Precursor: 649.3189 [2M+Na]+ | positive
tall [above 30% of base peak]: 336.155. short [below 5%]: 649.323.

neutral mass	313.1651
formula	C15H19N7O
instrument	Bruker timsTOF Pro 2
collision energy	20 eV
ccs	275.4
